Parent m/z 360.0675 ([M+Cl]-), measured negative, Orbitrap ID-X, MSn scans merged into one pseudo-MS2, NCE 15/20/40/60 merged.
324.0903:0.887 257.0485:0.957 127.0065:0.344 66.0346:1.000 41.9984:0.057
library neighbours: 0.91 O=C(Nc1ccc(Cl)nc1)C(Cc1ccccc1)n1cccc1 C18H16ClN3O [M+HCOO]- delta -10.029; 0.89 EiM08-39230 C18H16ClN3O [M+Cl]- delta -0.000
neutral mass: 325.0982
candidate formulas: C18H16ClN3O (-0.3 ppm), C9H18F3NO8 (-1.1 ppm), C12H17F2NO7 (+2.4 ppm), C11H13ClFN9 (+4.5 ppm); 25 CHNOPSFCl formulas within 5 ppm
formula: C18H16ClN3O
fragments: 324.0903 C18H15ClN3O-; 257.0485 C14H10ClN2O-; 127.0065 C5H4ClN2-; 66.0346 C4H4N-; 41.9984 CNO-
smiles: O=C(CC(c1ccccc1)n1cccc1)Nc1ccc(Cl)cn1
